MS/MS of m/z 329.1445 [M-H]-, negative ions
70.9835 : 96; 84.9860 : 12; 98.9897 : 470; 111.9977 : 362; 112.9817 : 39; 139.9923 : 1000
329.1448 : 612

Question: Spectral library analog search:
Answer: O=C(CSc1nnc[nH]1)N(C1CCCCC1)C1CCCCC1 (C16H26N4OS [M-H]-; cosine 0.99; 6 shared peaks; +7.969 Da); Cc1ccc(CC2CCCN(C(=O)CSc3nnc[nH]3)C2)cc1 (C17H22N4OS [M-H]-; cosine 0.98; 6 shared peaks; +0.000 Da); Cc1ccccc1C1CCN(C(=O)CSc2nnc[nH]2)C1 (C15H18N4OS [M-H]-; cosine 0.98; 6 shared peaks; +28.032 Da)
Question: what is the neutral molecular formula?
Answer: C17H22N4OS
Question: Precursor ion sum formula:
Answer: C17H21N4OS-
Question: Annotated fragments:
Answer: 139.9923 C4H2N3OS-, 111.9977 C3H2N3S-, 98.9897 C4H3OS-, 70.9835 C2HNS-
Question: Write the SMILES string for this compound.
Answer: CCC(c1ccccc1)C1CCCN1C(=O)CSc1nnc[nH]1
Question: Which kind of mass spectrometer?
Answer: Bruker timsTOF Pro 2
Question: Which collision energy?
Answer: stepped 20/40/60 eV
Question: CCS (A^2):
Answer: 177.2
